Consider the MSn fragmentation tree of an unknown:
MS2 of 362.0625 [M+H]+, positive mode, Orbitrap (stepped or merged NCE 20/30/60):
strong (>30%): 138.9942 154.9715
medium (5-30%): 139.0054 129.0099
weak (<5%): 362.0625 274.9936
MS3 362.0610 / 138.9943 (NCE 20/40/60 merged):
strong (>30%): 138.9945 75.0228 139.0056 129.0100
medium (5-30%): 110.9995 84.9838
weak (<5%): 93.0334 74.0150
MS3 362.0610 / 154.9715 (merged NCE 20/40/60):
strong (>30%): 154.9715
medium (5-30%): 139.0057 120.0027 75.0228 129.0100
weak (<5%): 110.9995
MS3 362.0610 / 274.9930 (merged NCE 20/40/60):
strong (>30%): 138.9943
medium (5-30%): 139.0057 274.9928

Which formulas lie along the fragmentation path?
C18H17ClNO3S+, minus C11H13NO2S gives C7H4ClO+
C18H17ClNO3S+, minus C4H9NO gives C14H8ClO2S+
formula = C18H16ClNO3S
smiles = O=C(Oc1ccccc1C(=S)N1CCOCC1)c1ccc(Cl)cc1
